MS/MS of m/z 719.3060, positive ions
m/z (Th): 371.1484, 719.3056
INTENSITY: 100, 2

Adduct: [2M+Na]+
Formula: C20H20N4O2
Instrument: Bruker timsTOF Pro 2
Collision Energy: stepped 20/40/60 eV
Ccs: 262.5
